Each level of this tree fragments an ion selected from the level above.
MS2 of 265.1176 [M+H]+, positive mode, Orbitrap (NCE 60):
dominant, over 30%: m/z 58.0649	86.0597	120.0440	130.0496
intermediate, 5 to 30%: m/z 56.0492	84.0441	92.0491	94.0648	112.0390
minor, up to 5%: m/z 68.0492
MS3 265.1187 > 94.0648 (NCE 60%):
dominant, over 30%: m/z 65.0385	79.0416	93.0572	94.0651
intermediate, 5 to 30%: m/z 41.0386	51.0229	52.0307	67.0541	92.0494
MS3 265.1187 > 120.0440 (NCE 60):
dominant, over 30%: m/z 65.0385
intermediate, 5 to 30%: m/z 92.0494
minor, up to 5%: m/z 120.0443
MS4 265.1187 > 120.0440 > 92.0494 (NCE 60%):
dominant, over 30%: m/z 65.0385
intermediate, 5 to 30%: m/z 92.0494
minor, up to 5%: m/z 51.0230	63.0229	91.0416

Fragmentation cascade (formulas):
C13H17N2O4+ -(C7H9NO4)-> C6H8N+
C13H17N2O4+ -(C6H11NO3)-> C7H6NO+ -(CO)-> C6H6N+
What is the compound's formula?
C13H16N2O4
Structure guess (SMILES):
C1(CC(=O)O)COCCN1C(=O)Cc1ccncc1
